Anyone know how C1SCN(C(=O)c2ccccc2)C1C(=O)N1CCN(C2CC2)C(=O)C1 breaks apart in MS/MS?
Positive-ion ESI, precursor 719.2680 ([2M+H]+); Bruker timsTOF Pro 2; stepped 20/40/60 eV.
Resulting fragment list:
360.1378 47
220.0435 100
192.0487 33
105.0341 35
Ion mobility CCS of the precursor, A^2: 250.0
